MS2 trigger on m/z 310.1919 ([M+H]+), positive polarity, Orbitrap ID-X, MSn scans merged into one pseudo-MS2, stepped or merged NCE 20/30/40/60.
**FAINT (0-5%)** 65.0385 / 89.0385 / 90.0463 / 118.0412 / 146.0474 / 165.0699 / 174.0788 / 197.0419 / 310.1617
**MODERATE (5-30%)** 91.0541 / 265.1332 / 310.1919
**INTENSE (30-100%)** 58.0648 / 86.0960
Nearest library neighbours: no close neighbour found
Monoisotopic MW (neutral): 309.1841
MolecularFormula: C19H23N3O
What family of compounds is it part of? Indazoles
Name: Benzydamine
Structure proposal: CN(C)CCCOc1nn(Cc2ccccc2)c2ccccc12
